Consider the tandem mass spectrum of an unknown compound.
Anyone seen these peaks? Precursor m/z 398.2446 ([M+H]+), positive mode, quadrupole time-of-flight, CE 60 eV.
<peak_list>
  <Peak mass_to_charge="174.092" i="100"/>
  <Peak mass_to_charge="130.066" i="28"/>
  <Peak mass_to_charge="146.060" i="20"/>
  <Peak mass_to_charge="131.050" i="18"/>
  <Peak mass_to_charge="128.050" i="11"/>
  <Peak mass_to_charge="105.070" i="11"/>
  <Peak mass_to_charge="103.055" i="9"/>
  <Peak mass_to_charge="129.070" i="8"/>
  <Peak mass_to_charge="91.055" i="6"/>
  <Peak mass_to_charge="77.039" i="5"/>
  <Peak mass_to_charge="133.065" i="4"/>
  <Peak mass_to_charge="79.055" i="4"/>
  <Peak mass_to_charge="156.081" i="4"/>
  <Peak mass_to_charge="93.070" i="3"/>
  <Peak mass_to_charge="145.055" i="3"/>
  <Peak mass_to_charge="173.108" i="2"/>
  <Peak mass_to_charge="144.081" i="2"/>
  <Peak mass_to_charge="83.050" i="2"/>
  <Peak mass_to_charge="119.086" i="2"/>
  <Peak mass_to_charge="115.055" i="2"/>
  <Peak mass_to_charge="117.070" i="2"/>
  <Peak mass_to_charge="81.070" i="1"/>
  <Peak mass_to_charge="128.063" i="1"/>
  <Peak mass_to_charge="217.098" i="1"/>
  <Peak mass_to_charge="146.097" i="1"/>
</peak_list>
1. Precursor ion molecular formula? C23H32N3O3+
2. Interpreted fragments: 174.092 C11H12NO+, 146.060 C9H8NO+, 131.050 C9H7O+, 130.066 C9H8N+, 128.050 C9H6N+
3. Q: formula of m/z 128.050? C9H6N+
4. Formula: C23H31N3O3
5. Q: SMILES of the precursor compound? O=C1c2ccccc2CCN1CCNC(=O)N1CC2(CCC2)C1C1CCOCC1
